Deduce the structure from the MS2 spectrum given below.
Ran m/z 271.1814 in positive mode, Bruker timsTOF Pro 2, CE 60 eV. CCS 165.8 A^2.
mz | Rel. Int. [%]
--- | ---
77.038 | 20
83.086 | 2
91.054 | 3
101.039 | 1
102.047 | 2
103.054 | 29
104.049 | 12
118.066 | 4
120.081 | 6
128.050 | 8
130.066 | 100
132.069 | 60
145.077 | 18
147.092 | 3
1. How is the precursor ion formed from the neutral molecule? [M+H]+
2. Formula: C17H22N2O
3. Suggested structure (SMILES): C=CCC(C)(C)CC(=O)Nc1c(C)[nH]c2ccccc12
